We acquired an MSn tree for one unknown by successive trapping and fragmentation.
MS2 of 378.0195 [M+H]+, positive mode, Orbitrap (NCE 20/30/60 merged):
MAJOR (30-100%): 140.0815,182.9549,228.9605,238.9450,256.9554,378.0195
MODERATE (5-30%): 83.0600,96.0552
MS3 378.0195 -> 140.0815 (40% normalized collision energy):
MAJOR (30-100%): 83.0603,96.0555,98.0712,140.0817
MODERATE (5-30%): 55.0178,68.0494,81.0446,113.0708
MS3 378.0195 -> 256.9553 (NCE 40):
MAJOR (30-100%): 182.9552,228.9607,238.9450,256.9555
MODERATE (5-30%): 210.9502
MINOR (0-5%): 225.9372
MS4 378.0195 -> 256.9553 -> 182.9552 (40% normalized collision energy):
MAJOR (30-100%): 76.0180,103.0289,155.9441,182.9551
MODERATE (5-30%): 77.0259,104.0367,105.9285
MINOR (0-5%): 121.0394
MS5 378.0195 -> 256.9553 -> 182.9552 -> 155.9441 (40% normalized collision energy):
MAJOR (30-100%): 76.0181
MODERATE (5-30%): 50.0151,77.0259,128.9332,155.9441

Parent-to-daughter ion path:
C14H13BrN5O3+ -(C8H3BrN2O2)-> C6H10N3O+
What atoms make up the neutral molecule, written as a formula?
C14H12BrN5O3
Identify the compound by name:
6-bromo-4-[3-(6-oxopiperidin-3-yl)-1,2,4-oxadiazol-5-yl]-2,3-dihydro-1H-1,3-benzodiazol-2-one
Annotation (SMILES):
O=C1CCC(c2noc(-c3cc(Br)cc4[nH]c(=O)[nH]c34)n2)CN1
